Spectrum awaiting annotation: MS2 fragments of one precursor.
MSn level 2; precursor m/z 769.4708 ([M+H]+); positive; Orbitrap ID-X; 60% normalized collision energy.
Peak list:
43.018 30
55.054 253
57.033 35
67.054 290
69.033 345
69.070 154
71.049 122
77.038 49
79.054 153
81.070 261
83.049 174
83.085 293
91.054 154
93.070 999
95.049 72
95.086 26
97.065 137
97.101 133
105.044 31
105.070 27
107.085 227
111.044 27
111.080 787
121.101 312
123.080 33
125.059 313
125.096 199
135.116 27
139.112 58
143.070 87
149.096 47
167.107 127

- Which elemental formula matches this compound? C41H68O13
- Substructure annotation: carboxylic acid, ester, alcohol
- Structure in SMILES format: CCC(O)CC1CCC(C(C)C(=O)OC(C)CC2CCC(C(C)C(=O)OC(C)CC3CCC(C(C)C(=O)OC(C)CC4CCC(C(C)C(=O)O)O4)O3)O2)O1
